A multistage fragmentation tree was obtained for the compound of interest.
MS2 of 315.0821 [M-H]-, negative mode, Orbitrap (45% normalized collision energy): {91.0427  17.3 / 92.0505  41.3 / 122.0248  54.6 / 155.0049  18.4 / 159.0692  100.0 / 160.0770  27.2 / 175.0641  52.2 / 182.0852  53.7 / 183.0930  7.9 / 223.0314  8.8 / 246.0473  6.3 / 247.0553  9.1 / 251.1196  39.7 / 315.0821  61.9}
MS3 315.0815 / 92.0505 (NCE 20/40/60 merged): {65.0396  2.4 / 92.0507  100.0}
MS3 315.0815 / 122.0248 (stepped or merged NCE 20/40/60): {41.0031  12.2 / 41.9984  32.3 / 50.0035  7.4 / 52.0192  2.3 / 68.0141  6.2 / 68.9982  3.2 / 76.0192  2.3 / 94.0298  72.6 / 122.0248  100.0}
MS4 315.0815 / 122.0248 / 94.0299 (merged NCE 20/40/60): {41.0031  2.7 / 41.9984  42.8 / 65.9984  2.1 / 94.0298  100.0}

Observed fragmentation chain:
C16H15N2O3S-, minus C10H9NO3S gives C6H6N-
Question: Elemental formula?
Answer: C16H16N2O3S
Question: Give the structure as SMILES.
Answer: O=C(Nc1ccc(S(=O)(=O)Nc2ccccc2)cc1)C1CC1
